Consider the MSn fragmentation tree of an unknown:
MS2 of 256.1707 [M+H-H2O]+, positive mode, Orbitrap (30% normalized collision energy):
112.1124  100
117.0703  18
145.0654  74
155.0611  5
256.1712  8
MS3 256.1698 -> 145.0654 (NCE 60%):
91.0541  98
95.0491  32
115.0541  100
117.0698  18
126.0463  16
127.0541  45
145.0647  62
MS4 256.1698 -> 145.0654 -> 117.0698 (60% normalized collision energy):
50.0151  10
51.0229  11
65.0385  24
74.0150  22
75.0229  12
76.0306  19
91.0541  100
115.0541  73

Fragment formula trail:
C17H22NO+ -(C7H13N)-> C10H9O+ -(CO)-> C9H9+
{"formula": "C17H23NO2", "smiles": "CC(C)(O)C1CCCN1C(=O)C1CC1c1ccccc1"}
